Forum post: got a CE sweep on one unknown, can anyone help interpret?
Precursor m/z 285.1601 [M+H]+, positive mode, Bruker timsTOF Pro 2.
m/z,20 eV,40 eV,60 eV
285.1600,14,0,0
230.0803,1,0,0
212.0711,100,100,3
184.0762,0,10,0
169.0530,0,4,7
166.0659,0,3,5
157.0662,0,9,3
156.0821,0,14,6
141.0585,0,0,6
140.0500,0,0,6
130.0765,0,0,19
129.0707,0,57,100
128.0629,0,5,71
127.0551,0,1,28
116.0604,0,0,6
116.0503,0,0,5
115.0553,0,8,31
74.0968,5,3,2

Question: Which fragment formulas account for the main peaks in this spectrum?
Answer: 212.0711 C13H10NO2+, 184.0762 C12H10NO+, 156.0821 C11H10N+
Question: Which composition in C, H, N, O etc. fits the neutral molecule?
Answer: C17H20N2O2
Question: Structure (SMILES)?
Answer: CCN(CC)C(=O)c1cc(-c2ccccc2)c(C)[nH]c1=O
